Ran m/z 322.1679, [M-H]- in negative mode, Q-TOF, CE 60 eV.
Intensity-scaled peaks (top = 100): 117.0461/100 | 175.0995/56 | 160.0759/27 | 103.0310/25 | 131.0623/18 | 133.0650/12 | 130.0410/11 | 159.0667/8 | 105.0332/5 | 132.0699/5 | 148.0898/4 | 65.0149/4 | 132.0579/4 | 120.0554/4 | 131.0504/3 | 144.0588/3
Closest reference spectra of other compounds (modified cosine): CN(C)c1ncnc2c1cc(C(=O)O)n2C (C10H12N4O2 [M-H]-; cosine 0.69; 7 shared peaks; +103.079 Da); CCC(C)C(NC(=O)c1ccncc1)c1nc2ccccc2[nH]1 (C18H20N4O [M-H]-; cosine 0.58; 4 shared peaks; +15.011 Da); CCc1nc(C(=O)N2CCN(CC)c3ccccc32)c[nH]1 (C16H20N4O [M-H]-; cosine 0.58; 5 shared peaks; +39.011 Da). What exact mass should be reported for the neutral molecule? 323.1746. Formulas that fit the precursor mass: C18H21N5O (+1.8 ppm), C14H26FNO6 (+2.4 ppm), C15H27F2NO2S (+6.6 ppm), C13H27FN3O3P (-6.9 ppm), C12H26ClN5O3 (+8.5 ppm); 22 CHNOPSFCl formulas within 10 ppm. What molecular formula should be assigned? C18H21N5O. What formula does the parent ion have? C18H20N5O-. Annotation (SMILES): CCc1nnc(NCCNC(=O)c2ccccc2)c(C#N)c1CC.
